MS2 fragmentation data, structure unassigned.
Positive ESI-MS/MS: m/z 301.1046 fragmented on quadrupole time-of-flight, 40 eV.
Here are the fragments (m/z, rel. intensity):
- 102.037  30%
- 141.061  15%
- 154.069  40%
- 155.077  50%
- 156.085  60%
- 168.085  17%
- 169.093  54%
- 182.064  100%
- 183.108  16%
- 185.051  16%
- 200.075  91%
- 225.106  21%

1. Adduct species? [M+H]+
2. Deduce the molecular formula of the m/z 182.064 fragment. C9H12NOS+
3. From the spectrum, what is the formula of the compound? C13H20N2O2S2
4. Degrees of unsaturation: 5
5. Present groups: amide; thiazole
6. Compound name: 4-(2-tert-butyl-4-methyl-1,3-thiazole-5-carbonyl)-1lambda4-thiomorpholin-1-one
7. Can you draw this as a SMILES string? Cc1nc(C(C)(C)C)sc1C(=O)N1CCS(=O)CC1
